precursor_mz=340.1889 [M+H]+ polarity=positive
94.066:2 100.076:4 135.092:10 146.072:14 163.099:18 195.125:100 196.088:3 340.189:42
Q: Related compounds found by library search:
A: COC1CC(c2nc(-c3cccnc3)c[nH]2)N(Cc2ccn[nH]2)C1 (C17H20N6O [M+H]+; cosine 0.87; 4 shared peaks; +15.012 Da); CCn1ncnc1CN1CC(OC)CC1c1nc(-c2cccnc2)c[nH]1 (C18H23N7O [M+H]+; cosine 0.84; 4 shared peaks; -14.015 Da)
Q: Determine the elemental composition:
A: C17H21N7O
Q: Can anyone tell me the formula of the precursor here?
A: C17H22N7O+
Q: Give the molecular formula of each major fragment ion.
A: 196.088 C12H10N3+, 195.125 C9H15N4O+, 163.099 C8H11N4+, 146.072 C8H8N3+, 135.092 C8H11N2+, 100.076 C5H10NO+
Q: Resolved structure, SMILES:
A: c1c(CN2CC(OC)CC2c2nc(-c3cccnc3)c[nH]2)nnn1C
Q: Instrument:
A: Bruker timsTOF Pro 2
Q: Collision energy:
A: stepped 20/40/60 eV
Q: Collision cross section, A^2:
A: 182.0
